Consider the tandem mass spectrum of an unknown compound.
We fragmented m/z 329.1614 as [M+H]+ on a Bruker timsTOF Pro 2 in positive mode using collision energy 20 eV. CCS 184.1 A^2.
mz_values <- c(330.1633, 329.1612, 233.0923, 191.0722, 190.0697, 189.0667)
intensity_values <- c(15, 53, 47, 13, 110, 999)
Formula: C17H20N4O3
Q: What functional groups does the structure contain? ester; urea; benzene ring; pyrazole
Please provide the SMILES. Cc1cc(C)n(CCOC(=O)c2ccc(N3CCNC3=O)cc2)n1
Compound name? 2-(3,5-dimethyl-1H-pyrazol-1-yl)ethyl 4-(2-oxoimidazolidin-1-yl)benzoate
